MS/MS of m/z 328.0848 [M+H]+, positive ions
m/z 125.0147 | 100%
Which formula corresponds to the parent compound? C17H14ClN3O2. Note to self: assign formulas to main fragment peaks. 125.0147 C7H6Cl+. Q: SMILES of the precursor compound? Cc1c(C(=O)OCc2ccccc2Cl)nnn1-c1ccccc1. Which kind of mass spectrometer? Orbitrap ID-X. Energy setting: 30% (normalized).
